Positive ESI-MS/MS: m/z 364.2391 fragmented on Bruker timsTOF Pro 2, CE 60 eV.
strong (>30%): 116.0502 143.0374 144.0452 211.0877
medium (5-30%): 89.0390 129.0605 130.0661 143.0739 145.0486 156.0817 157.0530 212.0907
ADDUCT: [M+H]+
FORMULA: C23H29N3O
SMILES: C1CCCCC1CN(C(=O)c1cn(CCCC#N)c2ccccc12)C1CC1
